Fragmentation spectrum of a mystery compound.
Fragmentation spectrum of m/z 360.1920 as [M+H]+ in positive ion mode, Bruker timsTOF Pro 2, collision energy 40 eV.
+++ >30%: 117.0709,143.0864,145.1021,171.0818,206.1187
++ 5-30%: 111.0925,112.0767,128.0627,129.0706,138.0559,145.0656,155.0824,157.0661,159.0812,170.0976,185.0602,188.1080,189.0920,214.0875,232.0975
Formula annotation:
C19H25N3O4
What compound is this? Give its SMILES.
C1C(NC(=O)N2CCC(c3ccccc3C(=O)O)CC2)CCC1C(N)=O
